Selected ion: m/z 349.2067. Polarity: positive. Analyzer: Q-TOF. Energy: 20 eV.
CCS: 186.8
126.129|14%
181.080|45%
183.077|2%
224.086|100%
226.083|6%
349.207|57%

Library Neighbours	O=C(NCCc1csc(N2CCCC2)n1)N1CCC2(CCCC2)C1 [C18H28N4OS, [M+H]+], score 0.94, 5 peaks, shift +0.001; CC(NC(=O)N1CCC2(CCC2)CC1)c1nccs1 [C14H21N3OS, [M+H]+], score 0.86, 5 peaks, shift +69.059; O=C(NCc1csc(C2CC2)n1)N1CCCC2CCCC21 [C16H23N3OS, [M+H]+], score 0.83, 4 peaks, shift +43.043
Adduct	[M+H]+
Formula	C18H28N4OS
Fragments	224.086 C10H14N3OS+; 181.080 C9H13N2S+; 126.129 C8H16N+
Smiles	O=C(NCCc1csc(N2CCCC2)n1)N1CCC2CCCCC21
